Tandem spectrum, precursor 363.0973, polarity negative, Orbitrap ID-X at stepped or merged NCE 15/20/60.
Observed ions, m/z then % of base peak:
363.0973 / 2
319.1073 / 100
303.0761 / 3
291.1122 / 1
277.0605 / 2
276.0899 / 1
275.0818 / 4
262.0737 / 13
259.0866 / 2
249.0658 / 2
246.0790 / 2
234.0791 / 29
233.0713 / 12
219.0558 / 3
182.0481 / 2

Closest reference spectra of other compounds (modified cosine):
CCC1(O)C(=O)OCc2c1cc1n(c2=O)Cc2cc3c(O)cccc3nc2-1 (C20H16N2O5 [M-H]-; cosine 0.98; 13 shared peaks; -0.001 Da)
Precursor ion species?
[M-H]-
Neutral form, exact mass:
364.1059
Top-ranked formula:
C20H16N2O5
Any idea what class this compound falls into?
Camptothecins
Canonical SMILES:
CCC1(O)C(=O)OCc2c1cc1n(c2=O)Cc2cc3cc(O)ccc3nc2-1
Substance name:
10-Hydroxycamptothecin
Primary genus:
Camptotheca
